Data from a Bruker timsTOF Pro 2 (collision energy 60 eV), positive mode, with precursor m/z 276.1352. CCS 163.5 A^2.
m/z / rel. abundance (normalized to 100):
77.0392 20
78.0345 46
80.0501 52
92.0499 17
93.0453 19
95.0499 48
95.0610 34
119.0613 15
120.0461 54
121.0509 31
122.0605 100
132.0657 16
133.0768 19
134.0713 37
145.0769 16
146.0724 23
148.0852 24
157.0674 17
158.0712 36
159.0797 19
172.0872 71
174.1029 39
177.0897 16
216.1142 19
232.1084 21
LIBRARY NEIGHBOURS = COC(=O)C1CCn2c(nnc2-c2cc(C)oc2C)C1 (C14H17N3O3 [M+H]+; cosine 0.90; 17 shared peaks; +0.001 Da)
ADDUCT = [M+H]+
FORMULA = C14H17N3O3
FRAGMENTS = 174.1029 C10H12N3+, 172.0872 C10H10N3+, 158.0712 C9H8N3+, 134.0713 C7H8N3+, 95.0499 C6H7O+
SMILES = COC(=O)C1CCc2nnc(-c3cc(C)oc3C)n2C1
